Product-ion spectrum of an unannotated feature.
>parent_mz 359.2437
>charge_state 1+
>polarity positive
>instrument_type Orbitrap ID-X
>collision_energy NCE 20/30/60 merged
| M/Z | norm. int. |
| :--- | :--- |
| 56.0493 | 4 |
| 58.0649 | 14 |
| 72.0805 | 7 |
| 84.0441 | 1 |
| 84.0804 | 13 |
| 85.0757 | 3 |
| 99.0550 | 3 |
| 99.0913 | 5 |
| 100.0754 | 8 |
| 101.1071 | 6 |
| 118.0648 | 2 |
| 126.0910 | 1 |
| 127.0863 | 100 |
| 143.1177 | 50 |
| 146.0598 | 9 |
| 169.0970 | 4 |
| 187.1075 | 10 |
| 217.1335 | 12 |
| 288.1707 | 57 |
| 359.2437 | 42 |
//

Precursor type [M+H]+; M(neutral) = 359.2437 - 1.0073 = 358.2364 Da.
Mass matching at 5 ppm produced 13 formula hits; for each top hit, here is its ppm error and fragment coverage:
C10H28F2N10O2 -0.1 ppm, 58%
C20H30N4O2 -1.3 ppm, 97%
C11H32FN8O2P -1.6 ppm, 58%
C13H27FN10O +3.0 ppm, 70%
C17H31FN4O3 -4.5 ppm, 74%
The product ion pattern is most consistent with C20H30N4O2 (mass error -1.3 ppm, RDBE 8).
How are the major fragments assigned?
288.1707 C16H22N3O2+, loss of pyrrolidine (C4H9N)
143.1177 C7H15N2O+, loss of C13H16N2O
127.0863 C6H11N2O+, loss of C14H20N2O
84.0804 C5H10N+, loss of C15H21N3O2
58.0649 C3H8N+, loss of C17H23N3O2
The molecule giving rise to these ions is CC(=O)N1CCCN(C(=O)NCC(c2ccccc2)N2CCCC2)CC1 (C20H30N4O2).
